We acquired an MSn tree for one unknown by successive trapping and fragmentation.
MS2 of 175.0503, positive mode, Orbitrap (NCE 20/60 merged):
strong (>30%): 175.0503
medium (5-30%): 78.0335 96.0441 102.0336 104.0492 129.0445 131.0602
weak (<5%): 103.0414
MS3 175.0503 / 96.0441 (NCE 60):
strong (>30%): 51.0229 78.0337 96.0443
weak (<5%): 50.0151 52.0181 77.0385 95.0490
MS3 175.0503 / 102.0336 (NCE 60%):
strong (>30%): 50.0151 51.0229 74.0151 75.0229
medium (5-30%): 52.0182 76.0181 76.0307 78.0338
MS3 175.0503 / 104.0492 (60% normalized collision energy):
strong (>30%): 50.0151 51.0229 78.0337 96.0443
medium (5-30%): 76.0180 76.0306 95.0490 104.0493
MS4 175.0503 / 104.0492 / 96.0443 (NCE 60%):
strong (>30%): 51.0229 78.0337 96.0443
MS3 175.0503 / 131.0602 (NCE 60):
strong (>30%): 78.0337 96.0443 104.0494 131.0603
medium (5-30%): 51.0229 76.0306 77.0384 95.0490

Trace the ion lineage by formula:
C9H7N2O2+, minus CO2 gives C8H7N2+
{"adduct": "[M+H]+", "formula": "C9H6N2O2", "smiles": "O=C(O)c1ccnc2ccncc12"}
